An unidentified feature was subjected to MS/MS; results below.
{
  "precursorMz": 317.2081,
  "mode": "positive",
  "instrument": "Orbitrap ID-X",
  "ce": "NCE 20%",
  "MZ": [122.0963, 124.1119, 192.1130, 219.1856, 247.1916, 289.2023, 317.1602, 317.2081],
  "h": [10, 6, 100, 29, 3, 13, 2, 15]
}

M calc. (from [M+H]+): 317.2081 - 1.0073 = 316.2008 Da
8 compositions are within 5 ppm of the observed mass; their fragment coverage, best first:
C16H24N6O -1.1 ppm, 100%
C8H26ClFN10 -2.0 ppm, 62%
C13H25FN6O2 -4.7 ppm, 28%
C16H32N2S2 +0.4 ppm, 18%
The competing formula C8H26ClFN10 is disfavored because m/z 247.1916, explained by C16H24N6O as C14H23N4+, is not a subformula ion of it.
Assigned: C16H24N6O; ppm error -1.1; rings + double bonds 8.
With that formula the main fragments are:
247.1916 C14H23N4+, loss of C2H2N2O
192.1130 C10H14N3O+, loss of C6H11N3
124.1119 C8H14N+, loss of C8H11N5O
122.0963 C8H12N+, loss of C8H13N5O
Candidate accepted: N1(Cc2nnco2)C2CCC1CC(n1cc(C(C)(C)C)nn1)C2, C16H24N6O.
